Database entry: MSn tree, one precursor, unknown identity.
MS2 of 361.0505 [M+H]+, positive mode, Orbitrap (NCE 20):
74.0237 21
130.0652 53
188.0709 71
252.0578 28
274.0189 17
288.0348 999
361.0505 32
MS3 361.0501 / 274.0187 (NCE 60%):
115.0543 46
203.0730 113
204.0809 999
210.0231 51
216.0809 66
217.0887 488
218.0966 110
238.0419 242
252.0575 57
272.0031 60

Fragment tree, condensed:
C18H15Cl2N2O2+, minus C3H5NO2 gives C15H10Cl2N+
What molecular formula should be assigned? C18H14Cl2N2O2. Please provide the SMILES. O=C(O)C1Cc2c([nH]c3ccccc23)C(c2ccc(Cl)cc2Cl)N1. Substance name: GNF-Pf-4188.
